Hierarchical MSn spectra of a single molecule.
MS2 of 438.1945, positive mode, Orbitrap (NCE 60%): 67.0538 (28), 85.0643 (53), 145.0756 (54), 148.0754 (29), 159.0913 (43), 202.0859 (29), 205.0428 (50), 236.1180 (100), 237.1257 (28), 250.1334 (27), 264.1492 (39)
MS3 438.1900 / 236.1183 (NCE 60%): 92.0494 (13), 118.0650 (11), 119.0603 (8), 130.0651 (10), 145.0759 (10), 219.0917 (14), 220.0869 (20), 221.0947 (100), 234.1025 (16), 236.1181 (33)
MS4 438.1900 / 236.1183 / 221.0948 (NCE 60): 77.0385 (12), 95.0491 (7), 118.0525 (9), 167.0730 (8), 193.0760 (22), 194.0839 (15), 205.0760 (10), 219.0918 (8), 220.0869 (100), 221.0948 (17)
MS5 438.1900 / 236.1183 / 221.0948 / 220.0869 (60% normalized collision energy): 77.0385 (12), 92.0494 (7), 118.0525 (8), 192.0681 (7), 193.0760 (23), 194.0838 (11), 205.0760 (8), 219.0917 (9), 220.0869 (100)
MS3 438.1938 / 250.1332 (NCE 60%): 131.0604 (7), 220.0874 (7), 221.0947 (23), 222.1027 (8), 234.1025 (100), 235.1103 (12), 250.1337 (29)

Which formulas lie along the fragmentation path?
C23H28N5O2S+, minus C8H14N2O2S gives C15H14N3+, minus CH3 gives C14H11N3+, minus H gives C14H10N3+
Adduct	[M+H]+
Formula	C23H27N5O2S
Name	1-ETHYL-N-{3-[2-(1-PROPYL-1H-1,3-BENZODIAZOL-2-YL)ETHYL]PHENYL}-1H-PYRAZOLE-4-SULFONAMIDE
Smiles	CCCn1c(CCc2cccc(NS(=O)(=O)c3cnn(CC)c3)c2)nc2ccccc21
